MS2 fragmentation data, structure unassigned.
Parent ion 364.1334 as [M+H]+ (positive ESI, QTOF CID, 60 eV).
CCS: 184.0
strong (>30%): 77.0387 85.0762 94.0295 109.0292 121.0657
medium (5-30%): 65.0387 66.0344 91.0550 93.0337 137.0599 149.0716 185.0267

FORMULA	C17H21N3O4S
SMILES	CCOc1ccc(S(=O)(=O)N2CCN(C(=O)c3ccc[nH]3)CC2)cc1
